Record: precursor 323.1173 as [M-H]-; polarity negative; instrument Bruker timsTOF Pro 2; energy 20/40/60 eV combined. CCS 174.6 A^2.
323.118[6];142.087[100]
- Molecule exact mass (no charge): 324.1241
- Give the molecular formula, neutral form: C16H21ClN2O3
- Main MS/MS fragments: 142.087 C7H12NO2-
- Report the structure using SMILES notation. Cc1cc(CNC(=O)N2CC(C)CC(C(=O)O)C2)ccc1Cl
